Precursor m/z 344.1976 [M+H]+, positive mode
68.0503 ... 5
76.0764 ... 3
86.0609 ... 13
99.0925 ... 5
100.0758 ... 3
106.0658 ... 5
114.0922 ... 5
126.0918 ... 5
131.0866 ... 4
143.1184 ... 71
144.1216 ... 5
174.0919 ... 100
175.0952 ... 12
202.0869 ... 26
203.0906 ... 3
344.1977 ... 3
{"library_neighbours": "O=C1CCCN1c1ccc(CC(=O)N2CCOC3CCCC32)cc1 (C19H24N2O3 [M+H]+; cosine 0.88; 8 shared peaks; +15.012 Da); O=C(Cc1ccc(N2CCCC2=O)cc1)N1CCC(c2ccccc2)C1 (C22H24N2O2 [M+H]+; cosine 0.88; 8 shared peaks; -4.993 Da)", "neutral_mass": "343.1896", "formula": "C19H25N3O3", "fragments": "202.0869 C12H12NO2+, 174.0919 C11H12NO+, 143.1184 C7H15N2O+", "smiles": "CN1CCOC2CN(C(=O)Cc3ccc(N4CCCC4=O)cc3)CC21", "name": "1-(4-{2-[(4aS,7aR)-4-methyl-octahydropyrrolo[3,4-b][1,4]oxazin-6-yl]-2-oxoethyl}phenyl)pyrrolidin-2-one", "instrument": "Bruker timsTOF Pro 2", "collision_energy": "40 eV", "ccs": "175.3"}
